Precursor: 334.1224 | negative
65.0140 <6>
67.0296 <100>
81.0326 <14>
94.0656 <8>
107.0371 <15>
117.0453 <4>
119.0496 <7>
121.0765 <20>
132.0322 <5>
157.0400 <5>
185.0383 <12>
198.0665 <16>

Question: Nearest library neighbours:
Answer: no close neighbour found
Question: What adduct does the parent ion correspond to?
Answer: [M-H]-
Question: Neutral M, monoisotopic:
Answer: 335.1304
Question: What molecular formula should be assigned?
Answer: C16H21N3O3S
Question: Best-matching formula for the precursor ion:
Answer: C16H20N3O3S-
Question: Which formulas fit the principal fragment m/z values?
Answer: 121.0765 C7H9N2-, 107.0371 C6H5NO-, 67.0296 C3H3N2-
Question: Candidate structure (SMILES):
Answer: CC(C)Oc1ccccc1NS(=O)(=O)c1ccnn1C1CCC1
Question: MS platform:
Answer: Orbitrap ID-X
Question: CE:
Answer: NCE 60%
